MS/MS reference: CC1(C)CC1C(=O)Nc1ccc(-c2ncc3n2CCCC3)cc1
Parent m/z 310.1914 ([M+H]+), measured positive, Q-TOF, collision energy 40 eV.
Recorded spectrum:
- 96.0819   0.03
- 172.0875   0.05
- 173.0713   0.02
- 186.1142   0.03
- 198.0676   0.02
- 199.1233   0.03
- 213.1265   0.85
- 214.1339   0.39
- 240.1138   0.17
- 254.1291   0.03
- 268.1456   0.04
- 269.1514   0.03
- 280.1453   0.03
- 282.1973   0.02
- 294.1610   0.12
- 295.1676   0.12
- 310.1916   1.00
Ion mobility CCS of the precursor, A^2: 187.3
